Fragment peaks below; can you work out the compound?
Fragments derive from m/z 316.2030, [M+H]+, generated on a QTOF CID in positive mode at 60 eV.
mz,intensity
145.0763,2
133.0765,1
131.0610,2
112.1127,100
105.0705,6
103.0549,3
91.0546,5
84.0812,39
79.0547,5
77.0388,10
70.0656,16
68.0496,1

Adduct [M+H]+ -> M = 316.2030 - 1.0073 = 315.1957 Da
Candidates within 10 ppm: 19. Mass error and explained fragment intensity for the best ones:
C11H25N9S +1.1 ppm, 98%
C18H25N3O2 +3.3 ppm, 99%
C13H23F2N7 -8.2 ppm, 99%
C11H22FN9O +8.2 ppm, 99%
Coverage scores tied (C18H25N3O2, C13H23F2N7); formula set to C18H25N3O2 (+3.3 ppm, RDBE 8).
Which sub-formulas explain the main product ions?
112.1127 C7H14N+, loss of C11H12N2O2
105.0705 C8H9+, loss of C10H17N3O2
91.0546 C7H7+, loss of C11H19N3O2
84.0812 C5H10N+, loss of C13H16N2O2
79.0547 C6H7+, loss of C12H19N3O2
77.0388 C6H5+, loss of C12H21N3O2; phenyl
70.0656 C4H8N+, loss of C14H18N2O2
Fragmentation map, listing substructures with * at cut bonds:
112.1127 *CN(CCC)C1CC1
105.0705 *c1cc(C)cc(C)c1
Solution: N-({3-[(3,5-dimethylphenoxy)methyl]-1,2,4-oxadiazol-5-yl}methyl)-N-propylcyclopropanamine (C18H25N3O2), SMILES CCCN(Cc1nc(COc2cc(C)cc(C)c2)no1)C1CC1.
